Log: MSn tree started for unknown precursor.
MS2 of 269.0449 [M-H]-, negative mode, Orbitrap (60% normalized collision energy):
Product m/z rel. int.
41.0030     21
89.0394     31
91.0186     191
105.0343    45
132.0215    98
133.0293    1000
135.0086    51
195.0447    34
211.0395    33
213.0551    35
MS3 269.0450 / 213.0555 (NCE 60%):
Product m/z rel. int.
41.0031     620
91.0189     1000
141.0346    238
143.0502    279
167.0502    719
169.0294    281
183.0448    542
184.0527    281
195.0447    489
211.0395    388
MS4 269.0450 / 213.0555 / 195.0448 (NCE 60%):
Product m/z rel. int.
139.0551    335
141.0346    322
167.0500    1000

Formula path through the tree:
C15H9O5-, minus C2O2 gives C13H9O3-, minus H2O gives C13H7O2-
{"formula": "C15H10O5", "np_class": "Shikimates and Phenylpropanoids / Flavonoids", "smiles": "O=c1cc(-c2ccc(O)c(O)c2)oc2cc(O)ccc12", "name": "7,3',4'-Trihydroxyflavone", "reported_from": "Vicia faba, Trigonella foenum-graecum and 25 more"}
